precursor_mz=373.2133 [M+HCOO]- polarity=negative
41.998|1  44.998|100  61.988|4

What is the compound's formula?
C20H28N2O2
Identify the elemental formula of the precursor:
C21H29N2O4-
Q: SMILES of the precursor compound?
Cc1ccc(CN2CC(C(=O)NC3CCCCCC3)CC2=O)cc1
MS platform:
Orbitrap ID-X
CE:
NCE 60%
